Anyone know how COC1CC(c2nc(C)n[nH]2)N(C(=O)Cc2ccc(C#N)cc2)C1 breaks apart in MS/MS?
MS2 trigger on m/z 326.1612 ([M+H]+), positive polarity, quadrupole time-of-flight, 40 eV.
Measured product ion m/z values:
134.072(100) C7H8N3+
84.057(65) C3H6N3+
116.050(63) C8H6N+
151.098(25) C7H11N4+
183.125(21) C8H15N4O+
110.072(20) C5H8N3+
100.077(17) C5H10NO+
74.061(14) C3H8NO+
68.051(5) C4H6N+
89.039(5) C7H5+
149.083(4) C7H9N4+
141.045(3) C9H5N2+
136.087(2) C7H10N3+
